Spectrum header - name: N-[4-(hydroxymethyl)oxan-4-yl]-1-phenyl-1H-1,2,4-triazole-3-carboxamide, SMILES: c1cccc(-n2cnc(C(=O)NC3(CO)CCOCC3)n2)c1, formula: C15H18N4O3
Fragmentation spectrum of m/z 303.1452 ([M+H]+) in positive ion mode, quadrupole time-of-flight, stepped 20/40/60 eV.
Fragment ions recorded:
LOW, up to 5%: 303.145, 285.136, 92.050, 77.039
MID, 5 to 30%: 190.062, 117.045
HIGH, over 30%: 189.078, 172.051
CCS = 172.9
